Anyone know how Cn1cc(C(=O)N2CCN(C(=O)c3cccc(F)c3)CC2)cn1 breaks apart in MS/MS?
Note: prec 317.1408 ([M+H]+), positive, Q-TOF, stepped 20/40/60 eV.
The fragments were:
s (30-100%)	109.0401
m (5-30%)	95.0294; 123.0246
